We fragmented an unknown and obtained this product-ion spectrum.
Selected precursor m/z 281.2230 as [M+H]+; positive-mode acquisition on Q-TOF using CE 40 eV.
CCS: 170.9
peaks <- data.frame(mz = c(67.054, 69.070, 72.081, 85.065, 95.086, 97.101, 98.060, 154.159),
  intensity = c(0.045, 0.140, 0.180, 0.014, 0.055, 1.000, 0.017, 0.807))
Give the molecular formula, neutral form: C16H28N2O2
2D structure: O=C(NC1CCOCC1)N(CC1CCCCC1)C1CC1
